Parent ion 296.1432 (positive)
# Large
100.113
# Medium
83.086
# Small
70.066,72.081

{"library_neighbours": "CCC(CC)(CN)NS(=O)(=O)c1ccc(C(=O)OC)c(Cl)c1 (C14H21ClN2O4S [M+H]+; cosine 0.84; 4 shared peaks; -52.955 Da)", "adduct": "[M+H]+", "formula": "C14H21N3O2S", "precursor_ion": "C14H22N3O2S+", "smiles": "CCC(CC)(CN)NS(=O)(=O)c1ccc(C#N)cc1C", "instrument": "Bruker timsTOF Pro 2", "collision_energy": "stepped 20/40/60 eV", "ccs": "174.2"}
